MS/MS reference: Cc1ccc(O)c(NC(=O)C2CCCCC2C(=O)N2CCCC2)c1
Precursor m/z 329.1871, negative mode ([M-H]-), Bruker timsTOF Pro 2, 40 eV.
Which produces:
ions <- data.frame(mz = c(121.0534, 122.0612, 132.0453, 212.1080, 214.1246, 230.1189, 240.1044, 258.1140),
  y = c(17, 100, 41, 29, 33, 25, 6, 23))
